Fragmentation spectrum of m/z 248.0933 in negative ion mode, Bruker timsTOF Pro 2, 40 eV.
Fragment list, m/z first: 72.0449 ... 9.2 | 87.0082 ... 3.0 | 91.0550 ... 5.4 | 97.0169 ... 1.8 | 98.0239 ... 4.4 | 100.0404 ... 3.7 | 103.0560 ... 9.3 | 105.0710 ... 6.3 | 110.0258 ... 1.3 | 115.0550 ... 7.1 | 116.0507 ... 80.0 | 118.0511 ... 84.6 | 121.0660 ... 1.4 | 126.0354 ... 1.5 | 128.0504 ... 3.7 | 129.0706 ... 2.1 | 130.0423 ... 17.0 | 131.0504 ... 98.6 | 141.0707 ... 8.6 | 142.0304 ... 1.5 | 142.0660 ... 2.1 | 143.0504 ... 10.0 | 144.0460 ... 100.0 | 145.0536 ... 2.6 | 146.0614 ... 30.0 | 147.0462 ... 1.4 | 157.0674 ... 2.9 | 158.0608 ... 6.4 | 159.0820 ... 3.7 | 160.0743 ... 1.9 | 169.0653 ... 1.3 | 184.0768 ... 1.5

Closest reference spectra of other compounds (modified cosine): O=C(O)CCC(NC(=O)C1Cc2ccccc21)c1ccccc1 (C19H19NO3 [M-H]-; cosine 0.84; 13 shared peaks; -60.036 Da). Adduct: [M-H]-. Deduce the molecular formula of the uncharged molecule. C13H15NO4. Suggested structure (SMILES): CC(O)(CNC(=O)C1Cc2ccccc21)C(=O)O.
